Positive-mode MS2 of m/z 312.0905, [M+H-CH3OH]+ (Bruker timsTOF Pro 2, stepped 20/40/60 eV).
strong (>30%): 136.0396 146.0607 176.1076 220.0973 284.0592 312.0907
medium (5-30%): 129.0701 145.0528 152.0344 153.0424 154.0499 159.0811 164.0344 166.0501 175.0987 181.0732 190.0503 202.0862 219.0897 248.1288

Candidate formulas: C15H21NO6S (+1.4 ppm), C9H19F5N3O3P (+3.0 ppm), C13H18FN5O3S (-5.8 ppm), C10H15FN9O2P (+7.0 ppm), C14H22N3O3PS (-7.3 ppm); 70 CHNOPSFCl formulas within 10 ppm
Identify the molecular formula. C15H21NO6S
Please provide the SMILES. CCOC(=O)c1ccc(NS(=O)(=O)CC2(OC)CCC2)c(O)c1
Can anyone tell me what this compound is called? ethyl 3-hydroxy-4-[(1-methoxycyclobutyl)methanesulfonamido]benzoate
